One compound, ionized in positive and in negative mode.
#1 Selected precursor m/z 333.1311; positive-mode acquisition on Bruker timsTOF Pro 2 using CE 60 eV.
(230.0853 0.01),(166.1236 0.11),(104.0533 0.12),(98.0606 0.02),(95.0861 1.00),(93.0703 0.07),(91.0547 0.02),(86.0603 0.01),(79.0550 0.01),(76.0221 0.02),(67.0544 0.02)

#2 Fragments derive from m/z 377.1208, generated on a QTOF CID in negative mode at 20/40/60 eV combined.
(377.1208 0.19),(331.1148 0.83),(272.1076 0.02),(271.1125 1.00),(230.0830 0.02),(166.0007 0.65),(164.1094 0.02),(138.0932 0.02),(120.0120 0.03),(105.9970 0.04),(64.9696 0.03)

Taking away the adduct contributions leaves 332.1238 from 333.1311 as [M+H]+; 332.1226 from 377.1208 as [M+HCOO]-.
Q: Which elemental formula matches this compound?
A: C14H24N2O3S2
Q: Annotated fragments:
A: from the [M+H]+ precursor, 166.1236 C10H16NO+, 104.0533 C4H10NS+, 95.0861 C7H11+, 93.0703 C7H9+
Q: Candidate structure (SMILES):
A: S1CCN(S(=O)(=O)CCNC(=O)C2CC3CCC2C3)CC1
